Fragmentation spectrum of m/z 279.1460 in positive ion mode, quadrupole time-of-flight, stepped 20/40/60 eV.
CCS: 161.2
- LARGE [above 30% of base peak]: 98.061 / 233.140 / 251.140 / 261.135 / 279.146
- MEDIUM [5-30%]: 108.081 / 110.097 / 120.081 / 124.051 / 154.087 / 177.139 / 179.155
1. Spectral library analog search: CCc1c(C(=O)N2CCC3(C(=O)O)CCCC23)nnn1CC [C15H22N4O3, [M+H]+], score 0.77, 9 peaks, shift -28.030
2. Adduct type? [M+H]+
3. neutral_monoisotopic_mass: 278.1379
4. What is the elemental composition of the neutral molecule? C13H18N4O3
5. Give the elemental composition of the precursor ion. C13H19N4O3+
6. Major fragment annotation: 261.135 C13H17N4O2+, 233.140 C12H17N4O+, 124.051 C5H6N3O+, 120.081 C8H10N+, 98.061 C5H8NO+
7. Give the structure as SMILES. Cc1c(C(=O)N2CCC3(C(=O)O)CCCC23)nnn1C
